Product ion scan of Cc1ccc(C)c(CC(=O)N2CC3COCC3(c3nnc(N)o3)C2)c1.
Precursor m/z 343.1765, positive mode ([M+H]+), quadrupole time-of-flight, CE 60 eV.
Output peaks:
> 30 %	119.0862 [C9H11+]
5–30 %	91.0547 [C7H7+] 103.0546 [C8H7+] 104.0625 [C8H8+] 117.0707 [C9H9+]
≤ 5 %	77.0392 [C6H5+] 80.0495 [C5H6N+] 86.0348 [C2H4N3O+] 93.0699 [C7H9+] 115.0550 [C9H7+] 154.0986 [C7H12N3O+]
Collision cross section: 182.7
